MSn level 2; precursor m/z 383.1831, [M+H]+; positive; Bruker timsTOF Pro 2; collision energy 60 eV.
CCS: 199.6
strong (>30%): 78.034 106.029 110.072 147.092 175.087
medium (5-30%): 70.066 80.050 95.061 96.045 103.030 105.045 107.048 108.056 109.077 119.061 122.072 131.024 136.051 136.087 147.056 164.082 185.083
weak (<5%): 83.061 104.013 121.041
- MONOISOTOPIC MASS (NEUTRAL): 382.1753
- Determine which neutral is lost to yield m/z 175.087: C9H12N4O2
- Which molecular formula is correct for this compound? C19H22N6O3
- Structure, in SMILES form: Cn1cc(N2CCC(NC(=O)c3cccc(C(=O)N4CCCC4)n3)C2=O)cn1
